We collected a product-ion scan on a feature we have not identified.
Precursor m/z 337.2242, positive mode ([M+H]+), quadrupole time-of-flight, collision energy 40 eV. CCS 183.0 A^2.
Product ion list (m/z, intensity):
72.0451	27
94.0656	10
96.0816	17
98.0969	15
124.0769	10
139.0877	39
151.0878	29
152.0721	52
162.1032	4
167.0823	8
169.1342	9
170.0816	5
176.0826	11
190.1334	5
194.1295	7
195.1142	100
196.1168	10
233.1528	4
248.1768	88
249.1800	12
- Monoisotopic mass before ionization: 336.2161
- Formula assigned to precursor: C17H29N4O3+
- Main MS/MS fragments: 248.1768 C14H22N3O+, 195.1142 C10H15N2O2+, 152.0721 C8H10NO2+, 151.0878 C8H11N2O+, 139.0877 C7H11N2O+, 98.0969 C6H12N+, 96.0816 C6H10N+, 72.0451 C3H6NO+
- Interpret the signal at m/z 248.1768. C14H22N3O+
- The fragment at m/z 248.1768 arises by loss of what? C3H7NO2
- Elemental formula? C17H28N4O3
- RDBE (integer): 6
- What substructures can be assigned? amide; urea; piperazine
- Annotated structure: CN(C)C(=O)N1CCN(C(=O)c2cc(C(C)(C)C)on2)C(C)(C)C1
